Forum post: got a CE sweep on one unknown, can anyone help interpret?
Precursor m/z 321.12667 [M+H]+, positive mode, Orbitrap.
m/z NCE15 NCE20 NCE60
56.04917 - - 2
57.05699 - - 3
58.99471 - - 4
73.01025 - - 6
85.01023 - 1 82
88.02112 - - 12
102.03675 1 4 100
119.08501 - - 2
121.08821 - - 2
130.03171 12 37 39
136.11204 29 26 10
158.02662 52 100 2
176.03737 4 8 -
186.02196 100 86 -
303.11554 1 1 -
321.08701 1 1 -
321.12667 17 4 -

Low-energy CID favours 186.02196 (C7H8NO3S+), whereas high-energy CID favours 102.03675 (C4H8NS+).
Major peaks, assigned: 186.02196 C7H8NO3S+; 158.02662 C6H8NO2S+; 136.11204 C9H14N+; 130.03171 C5H8NOS+; 102.03675 C4H8NS+; 88.02112 C3H6NS+; 85.01023 C4H5S+
Elemental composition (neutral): C16H20N2O3S
Output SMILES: Cc1cc(C)c(NC(=O)CN2C(=O)CSC(C)C2=O)c(C)c1
